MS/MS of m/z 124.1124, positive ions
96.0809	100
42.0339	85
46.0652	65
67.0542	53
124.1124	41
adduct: [M+H-H2O]+
neutral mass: 141.1154
candidate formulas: C8H15NO (+2.3 ppm)
formula: C8H15NO
fragments: 96.0809 C6H10N+; 67.0542 C5H7+; 42.0339 C2H4N+
smiles: CN1C2CCC1CC(O)C2
name: Tropine
reported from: Duboisia myoporoides, Datura inoxia, Hyoscyamus albus and 24 more
instrument: Orbitrap ID-X
collision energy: 45% (normalized)
